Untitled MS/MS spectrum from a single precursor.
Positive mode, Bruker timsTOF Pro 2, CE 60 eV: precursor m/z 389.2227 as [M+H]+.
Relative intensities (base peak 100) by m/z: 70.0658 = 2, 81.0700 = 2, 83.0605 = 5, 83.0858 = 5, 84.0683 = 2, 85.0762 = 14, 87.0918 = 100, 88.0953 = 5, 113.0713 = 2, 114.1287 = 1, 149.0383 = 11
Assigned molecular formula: C17H32N4O4S. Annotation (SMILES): CN(C1CCCCC1)S(=O)(=O)N1CCN(C(=O)NC2CCOCC2)CC1.
